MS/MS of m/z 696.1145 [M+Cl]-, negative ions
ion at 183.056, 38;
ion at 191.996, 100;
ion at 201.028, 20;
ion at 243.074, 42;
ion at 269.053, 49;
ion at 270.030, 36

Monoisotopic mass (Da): 661.1452. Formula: C32H23ClF3N7O4. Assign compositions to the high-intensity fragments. 201.028 C8H4F3N2O-, 191.996 C8H3ClN3O-, 183.056 C11H7N2O-. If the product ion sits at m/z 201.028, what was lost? C24H19Cl2N5O3. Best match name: EGFR-IN-8. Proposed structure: c1cc(-c2noc(-c3cccc(NC(=O)Nc4ccc(NC(=O)C5CC5)c(C(F)(F)F)c4)c3)n2)c(Cl)cc1NC(=O)c1cccnc1. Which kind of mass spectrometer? Orbitrap ID-X. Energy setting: NCE 60%.
